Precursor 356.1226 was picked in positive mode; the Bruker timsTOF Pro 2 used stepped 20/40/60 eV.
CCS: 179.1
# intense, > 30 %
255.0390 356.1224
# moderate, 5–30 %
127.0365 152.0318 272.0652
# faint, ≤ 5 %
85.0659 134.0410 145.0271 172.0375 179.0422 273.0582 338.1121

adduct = [M+H]+
formula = C16H16F3N3O3
smiles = O=C(NCC1CCCO1)c1nn(-c2ccccc2C(F)(F)F)cc1O
name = 4-hydroxy-N-[(oxolan-2-yl)methyl]-1-[2-(trifluoromethyl)phenyl]-1H-pyrazole-3-carboxamide
